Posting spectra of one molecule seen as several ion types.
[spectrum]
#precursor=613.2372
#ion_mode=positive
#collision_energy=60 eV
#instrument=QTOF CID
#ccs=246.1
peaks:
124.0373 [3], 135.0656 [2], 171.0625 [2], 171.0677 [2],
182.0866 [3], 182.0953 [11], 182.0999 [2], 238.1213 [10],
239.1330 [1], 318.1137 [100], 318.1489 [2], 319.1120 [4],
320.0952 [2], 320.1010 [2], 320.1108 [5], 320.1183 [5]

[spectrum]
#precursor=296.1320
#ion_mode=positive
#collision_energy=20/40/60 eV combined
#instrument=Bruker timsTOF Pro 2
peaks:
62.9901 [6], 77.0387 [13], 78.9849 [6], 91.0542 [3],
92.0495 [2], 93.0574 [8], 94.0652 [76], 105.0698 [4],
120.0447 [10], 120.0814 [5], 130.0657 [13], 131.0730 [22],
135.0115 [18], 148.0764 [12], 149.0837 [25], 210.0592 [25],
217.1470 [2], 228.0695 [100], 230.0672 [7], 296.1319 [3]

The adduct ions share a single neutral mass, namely 295.1240 from 613.2372 as [2M+Na]+; 295.1247 from 296.1320 as [M+H]+.
Q: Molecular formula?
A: C15H21NO3S
Q: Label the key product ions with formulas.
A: from the [2M+Na]+ precursor, 318.1137 C15H21NNaO3S+, 238.1213 C14H17NNaO+, 182.0953 C13H12N+
Q: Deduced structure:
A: CC(C(=O)N(c1ccccc1)C1CCCC1)S(C)(=O)=O
